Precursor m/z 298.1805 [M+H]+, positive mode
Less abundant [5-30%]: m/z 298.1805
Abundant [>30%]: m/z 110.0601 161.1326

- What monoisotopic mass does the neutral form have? 297.1729
- Empirical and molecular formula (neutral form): C19H23NO2
- Write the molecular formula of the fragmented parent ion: C19H24NO2+
- Fragment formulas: 161.1326 C12H17+, 110.0601 C6H8NO+
- Substructures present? ester; benzene ring; pyridine
- Output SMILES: CC(C)Cc1ccc(C(C)C(=O)OCc2ccccn2)cc1
- Substance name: ibuprofen piconol
- Instrument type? Orbitrap ID-X
- Which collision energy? NCE 20%
